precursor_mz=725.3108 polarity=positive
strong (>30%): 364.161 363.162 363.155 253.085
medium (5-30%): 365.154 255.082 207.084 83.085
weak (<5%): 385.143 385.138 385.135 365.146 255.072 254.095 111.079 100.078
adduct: [2M+H]+
formula: C15H26N2O6S
precursor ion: C30H53N4O12S2+
smiles: CS(=O)(=O)N(CC(=O)O)CC1CN(C(=O)C2CCCCC2)CCO1
name: 2-{N-[(4-cyclohexanecarbonylmorpholin-2-yl)methyl]methanesulfonamido}acetic acid
instrument: Bruker timsTOF Pro 2
collision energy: stepped 20/40/60 eV
ccs: 254.3
